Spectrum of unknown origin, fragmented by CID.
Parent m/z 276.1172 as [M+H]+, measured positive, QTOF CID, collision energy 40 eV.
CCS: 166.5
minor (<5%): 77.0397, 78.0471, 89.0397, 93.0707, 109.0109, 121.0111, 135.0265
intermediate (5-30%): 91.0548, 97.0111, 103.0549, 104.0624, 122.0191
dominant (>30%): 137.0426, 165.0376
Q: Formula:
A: C14H17N3OS
Q: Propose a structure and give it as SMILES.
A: CSc1ccc(C)c(C(=O)Nc2[nH]nc(C)c2C)c1
